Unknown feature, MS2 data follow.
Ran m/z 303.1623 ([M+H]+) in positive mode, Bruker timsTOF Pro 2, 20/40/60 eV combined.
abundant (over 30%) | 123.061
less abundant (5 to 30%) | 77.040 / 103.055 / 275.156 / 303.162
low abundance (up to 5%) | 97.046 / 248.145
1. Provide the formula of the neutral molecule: C16H19FN4O
2. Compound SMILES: Cc1cc(CN(C)C(=O)C2CCc3[nH]nnc3C2)ccc1F
